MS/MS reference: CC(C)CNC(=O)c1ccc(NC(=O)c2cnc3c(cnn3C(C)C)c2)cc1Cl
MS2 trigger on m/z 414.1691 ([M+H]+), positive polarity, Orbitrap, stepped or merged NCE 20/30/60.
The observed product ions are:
**high** 146.0350 [C7H4N3O+], 154.0055 [C7H5ClNO+], 299.0332 [C14H8ClN4O2+], 341.0796 [C17H14ClN4O2+]
**mid** 154.9894, 188.0819 [C10H10N3O+], 414.1687 [C21H25ClN5O2+]
**low** 136.0506
